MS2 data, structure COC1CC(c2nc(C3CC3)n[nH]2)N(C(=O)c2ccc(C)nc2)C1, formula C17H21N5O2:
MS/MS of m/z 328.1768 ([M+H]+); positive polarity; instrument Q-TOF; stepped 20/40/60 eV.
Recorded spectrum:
- MAJOR [>30%]: 92.0499, 120.0449, 328.1772
- MODERATE [5-30%]: 65.0391, 160.0874, 193.0975
- MINOR [<5%]: 78.0343, 110.0716, 136.0874, 137.0715, 161.0706, 175.0982, 207.1246, 229.1085, 296.1507
CCS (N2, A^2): 182.3
